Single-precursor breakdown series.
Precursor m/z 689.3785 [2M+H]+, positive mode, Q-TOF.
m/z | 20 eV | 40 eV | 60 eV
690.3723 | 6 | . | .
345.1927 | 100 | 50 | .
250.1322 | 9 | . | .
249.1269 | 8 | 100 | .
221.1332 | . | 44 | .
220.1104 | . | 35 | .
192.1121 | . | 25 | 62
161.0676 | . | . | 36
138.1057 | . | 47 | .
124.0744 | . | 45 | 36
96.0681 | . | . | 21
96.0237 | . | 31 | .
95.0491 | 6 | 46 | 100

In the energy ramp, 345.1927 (C18H25N4O3+) starts as the base peak and 95.0491 (C6H7O+) ends as it.
Fragments: 345.1927 C18H25N4O3+; 192.1121 C10H14N3O+; 124.0744 C7H10NO+; 96.0681 C5H8N2+; 95.0491 C6H7O+
Formula: C18H24N4O3
Smiles: Cc1ccoc1CN(C)C(=O)C1CC(=O)N(C)C1c1cnn(C)c1C
